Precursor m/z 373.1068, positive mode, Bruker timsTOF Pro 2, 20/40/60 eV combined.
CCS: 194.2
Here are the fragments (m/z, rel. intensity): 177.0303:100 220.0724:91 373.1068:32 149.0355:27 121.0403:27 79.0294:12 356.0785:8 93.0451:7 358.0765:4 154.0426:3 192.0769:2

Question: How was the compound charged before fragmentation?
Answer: [M+H]+
Question: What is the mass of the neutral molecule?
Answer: 372.0989
Question: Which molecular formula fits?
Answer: C18H17ClN4O3
Question: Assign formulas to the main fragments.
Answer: 220.0724 C10H10N3O3+, 177.0303 C8H5N2O3+, 121.0403 C6H5N2O+
Question: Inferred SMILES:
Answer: O=C1COc2ncc(C(=O)N3CCNC(c4ccccc4Cl)C3)cc2N1
